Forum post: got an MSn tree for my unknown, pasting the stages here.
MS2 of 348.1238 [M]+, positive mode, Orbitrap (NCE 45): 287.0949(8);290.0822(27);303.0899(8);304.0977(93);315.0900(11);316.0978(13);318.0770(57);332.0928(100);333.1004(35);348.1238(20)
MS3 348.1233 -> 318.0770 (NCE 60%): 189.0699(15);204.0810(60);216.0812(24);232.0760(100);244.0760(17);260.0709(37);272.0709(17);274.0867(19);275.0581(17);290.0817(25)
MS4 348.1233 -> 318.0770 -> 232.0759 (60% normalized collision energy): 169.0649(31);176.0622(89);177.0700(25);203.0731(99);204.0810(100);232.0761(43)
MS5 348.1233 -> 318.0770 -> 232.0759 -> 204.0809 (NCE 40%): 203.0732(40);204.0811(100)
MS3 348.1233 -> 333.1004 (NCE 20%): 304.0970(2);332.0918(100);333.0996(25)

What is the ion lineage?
C21H18NO4+ -(C2H6)-> C19H12NO4+
C21H18NO4+ -(CH3)-> C20H15NO4+
Question: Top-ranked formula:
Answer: C21H18NO4+
Question: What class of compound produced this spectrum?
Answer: Benzophenanthridine alkaloids / Quaternary benzophenanthridine alkaloids
Question: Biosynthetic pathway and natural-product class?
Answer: Alkaloids / Tyrosine alkaloids
Question: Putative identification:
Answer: chelerythrine
Question: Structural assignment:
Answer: COc1ccc2c(c[n+](C)c3c4cc5c(cc4ccc23)OCO5)c1OC
